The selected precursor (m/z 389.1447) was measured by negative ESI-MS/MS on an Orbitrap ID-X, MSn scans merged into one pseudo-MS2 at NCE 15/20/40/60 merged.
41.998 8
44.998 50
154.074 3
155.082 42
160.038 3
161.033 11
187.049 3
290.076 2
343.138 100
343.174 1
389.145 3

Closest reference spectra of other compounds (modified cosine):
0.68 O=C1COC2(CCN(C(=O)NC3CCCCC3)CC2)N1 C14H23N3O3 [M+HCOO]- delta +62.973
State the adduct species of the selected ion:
[M+HCOO]-
Which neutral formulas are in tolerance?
C16H23F2N2O2P (-0.1 ppm), C15H19F3N4O2 (+1.4 ppm), C16H24O8 (-1.8 ppm), C17H25FO4S (+2.1 ppm), C13H30ClN2O2PS (+3.1 ppm); 30 CHNOPSFCl formulas within 5 ppm
Formula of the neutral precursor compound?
C15H19F3N4O2
Fragmentation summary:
343.138 C15H18F3N4O2-, 161.033 C6H4F3N2-, 155.082 C7H11N2O2-
Key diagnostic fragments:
41.998 = cyanate
Which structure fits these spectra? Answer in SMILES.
CC(C)CNC(=O)N1CCN(c2ccnc(C(F)(F)F)c2)C(=O)C1
